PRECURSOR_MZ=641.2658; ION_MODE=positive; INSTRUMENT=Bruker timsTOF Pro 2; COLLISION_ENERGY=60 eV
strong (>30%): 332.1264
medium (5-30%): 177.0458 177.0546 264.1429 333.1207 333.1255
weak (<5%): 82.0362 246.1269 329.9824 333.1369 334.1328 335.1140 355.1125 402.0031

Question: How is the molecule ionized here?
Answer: [2M+Na]+
Question: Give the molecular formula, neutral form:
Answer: C16H20FNO4
Question: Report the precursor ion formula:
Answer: C32H40F2N2NaO8+
Question: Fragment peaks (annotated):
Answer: 332.1264 C16H20FNNaO4+
Question: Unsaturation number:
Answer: 7
Question: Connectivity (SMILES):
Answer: C1CCC(C(=O)Nc2ccc(OCC)cc2F)CC1C(=O)O
